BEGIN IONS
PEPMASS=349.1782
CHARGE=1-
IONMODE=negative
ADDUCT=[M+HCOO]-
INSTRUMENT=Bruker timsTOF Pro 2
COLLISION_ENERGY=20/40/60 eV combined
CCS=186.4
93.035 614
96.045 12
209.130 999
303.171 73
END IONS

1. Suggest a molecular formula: C17H24N2O3
2. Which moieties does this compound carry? amide; benzene ring
3. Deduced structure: CC(NC(=O)CCOc1ccccc1)C(=O)NC1CCCC1
4. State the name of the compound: N-cyclopentyl-2-(3-phenoxypropanamido)propanamide
